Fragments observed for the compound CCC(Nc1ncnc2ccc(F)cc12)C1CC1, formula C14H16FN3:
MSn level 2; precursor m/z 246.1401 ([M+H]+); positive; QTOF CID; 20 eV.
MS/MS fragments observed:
(164.062,100%) "C8H7FN3+" / (246.141,60%) "C14H17FN3+" / (176.062,6%) "C9H7FN3+"
